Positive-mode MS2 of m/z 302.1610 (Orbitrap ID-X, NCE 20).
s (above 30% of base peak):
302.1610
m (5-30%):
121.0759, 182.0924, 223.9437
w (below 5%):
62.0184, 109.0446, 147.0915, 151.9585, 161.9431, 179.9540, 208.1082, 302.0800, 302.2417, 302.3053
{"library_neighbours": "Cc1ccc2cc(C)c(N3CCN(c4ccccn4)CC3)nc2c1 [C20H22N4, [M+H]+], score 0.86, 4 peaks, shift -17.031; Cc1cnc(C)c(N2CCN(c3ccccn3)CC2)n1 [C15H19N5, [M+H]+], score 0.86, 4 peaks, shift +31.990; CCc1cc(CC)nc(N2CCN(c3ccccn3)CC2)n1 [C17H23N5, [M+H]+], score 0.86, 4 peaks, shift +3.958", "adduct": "[M+H]+", "formula": "C15H19N5O2", "fragments": "182.0924 C8H12N3O2+, 121.0759 C7H9N2+", "rdbe": "9", "smiles": "[nH]1c(COC)cc(=O)nc1N1CCN(c2ccccn2)CC1"}
